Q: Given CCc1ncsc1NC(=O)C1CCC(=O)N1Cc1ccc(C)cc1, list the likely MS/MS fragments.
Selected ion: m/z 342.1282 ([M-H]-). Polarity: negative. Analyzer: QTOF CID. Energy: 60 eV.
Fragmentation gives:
181.0419:3 127.0333:46[C5H7N2S-] 126.0253:23[C5H6N2S-] 125.0180:5[C5H5N2S-] 111.0024:100[C4H3N2S-] 100.0225:16[C4H6NS-] 97.9953:50[C3H2N2S-] 95.0611:3[C5H7N2-] 93.0458:20[C5H5N2-] 83.9917:13[C3H2NS-] 73.0128:3 71.9927:4
CCS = 185.3
